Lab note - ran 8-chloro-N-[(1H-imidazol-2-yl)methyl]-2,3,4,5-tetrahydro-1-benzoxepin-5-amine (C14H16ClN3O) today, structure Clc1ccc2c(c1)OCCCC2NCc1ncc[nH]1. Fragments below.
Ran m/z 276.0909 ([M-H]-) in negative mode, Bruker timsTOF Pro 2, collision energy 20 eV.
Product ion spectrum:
strong (>30%): 154.0064 [C7H5ClNO-] 196.0536 [C10H11ClNO-] 276.0907 [C14H15ClN3O-]
medium (5-30%): 96.0568 [C4H6N3-] 126.9954 [C6H4ClO-] 179.0269 [C10H8ClO-] 229.0539 [C13H10ClN2-]
weak (<5%): 81.0450 [C4H5N2-] 84.0457 [C4H6NO-]
Collision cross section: 164.0
